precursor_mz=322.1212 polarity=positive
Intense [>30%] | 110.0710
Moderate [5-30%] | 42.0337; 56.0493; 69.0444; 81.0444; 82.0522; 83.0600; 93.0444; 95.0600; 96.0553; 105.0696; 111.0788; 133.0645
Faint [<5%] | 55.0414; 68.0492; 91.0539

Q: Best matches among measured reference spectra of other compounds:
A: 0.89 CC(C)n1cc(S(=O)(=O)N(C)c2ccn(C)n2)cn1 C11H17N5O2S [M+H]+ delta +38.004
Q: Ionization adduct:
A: [M+H]+
Q: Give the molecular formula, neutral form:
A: C15H19N3O3S
Q: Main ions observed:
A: 133.0645 C9H9O+; 111.0788 C5H9N3+; 110.0710 C5H8N3+; 83.0600 C4H7N2+; 82.0522 C4H6N2+
Q: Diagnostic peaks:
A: 91.0539 = benzyl/tropylium
Q: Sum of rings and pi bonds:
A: 8
Q: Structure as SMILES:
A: CN(c1ccn(C)n1)S(=O)(=O)c1ccc2c(c1)CC(C)(C)O2
Q: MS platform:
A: Orbitrap ID-X
Q: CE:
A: NCE 60%
